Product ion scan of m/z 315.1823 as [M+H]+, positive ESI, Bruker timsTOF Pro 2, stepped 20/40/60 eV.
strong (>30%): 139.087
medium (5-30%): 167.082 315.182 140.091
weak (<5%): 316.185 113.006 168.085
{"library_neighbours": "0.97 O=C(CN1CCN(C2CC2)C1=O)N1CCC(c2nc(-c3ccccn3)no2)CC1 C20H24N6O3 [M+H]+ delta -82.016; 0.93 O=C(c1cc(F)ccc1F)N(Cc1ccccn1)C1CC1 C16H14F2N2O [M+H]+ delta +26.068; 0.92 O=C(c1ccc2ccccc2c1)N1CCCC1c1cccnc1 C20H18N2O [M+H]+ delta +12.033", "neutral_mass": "314.1743", "formula": "C17H22N4O2", "smiles": "c1(C2CCCN2C(=O)CN2CCN(C3CC3)C2=O)cccnc1"}
